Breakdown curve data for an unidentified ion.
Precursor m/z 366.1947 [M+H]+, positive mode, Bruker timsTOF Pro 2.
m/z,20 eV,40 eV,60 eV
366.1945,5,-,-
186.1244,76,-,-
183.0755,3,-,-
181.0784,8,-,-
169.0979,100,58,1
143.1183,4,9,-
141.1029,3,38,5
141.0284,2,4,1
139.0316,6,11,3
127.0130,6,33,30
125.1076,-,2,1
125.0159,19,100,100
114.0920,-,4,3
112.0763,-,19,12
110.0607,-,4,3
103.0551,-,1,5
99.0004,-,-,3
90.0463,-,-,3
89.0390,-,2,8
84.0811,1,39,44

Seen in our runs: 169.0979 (C8H13N2O2+) tops the low-energy scan, 125.0159 (C7H6Cl+) tops the high-energy scan.
Which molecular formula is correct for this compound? C19H28ClN3O2. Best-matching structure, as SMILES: CNC(=O)C1CCCN(C(=O)NC(CC(C)C)c2ccc(Cl)cc2)C1. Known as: N1-[1-(4-chlorophenyl)-3-methylbutyl]-N3-methylpiperidine-1,3-dicarboxamide.
